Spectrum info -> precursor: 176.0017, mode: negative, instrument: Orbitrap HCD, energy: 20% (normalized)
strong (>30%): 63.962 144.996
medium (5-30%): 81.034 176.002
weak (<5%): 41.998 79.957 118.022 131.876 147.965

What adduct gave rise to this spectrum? [M-H]-. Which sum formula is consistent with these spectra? C5H7NO4S. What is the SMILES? Cc1ccc(S(=O)(=O)NO)o1. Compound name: Cimlanod.
